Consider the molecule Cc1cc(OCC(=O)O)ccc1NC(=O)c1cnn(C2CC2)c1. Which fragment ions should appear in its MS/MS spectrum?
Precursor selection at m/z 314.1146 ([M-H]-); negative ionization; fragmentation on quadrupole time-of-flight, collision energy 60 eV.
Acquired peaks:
big peaks [>30%] at m/z 121.053, 107.037, 148.040, 120.045, 122.060, 170.048.
mid-size peaks [5-30%] at m/z 240.077, 134.025, 92.050, 200.046, 133.041, 199.039, 107.050, 241.087, 107.061, 67.029, 106.065, 94.017, 197.072, 214.062.
CCS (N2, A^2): 172.1
